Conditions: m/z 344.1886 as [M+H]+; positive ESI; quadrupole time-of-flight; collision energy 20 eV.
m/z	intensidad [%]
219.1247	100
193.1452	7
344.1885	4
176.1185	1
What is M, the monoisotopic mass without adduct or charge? 343.1808. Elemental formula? C18H22FN5O. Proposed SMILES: Cc1ccc(N2CCCC(NC(=O)NCc3cccc(F)c3)C2)nn1.
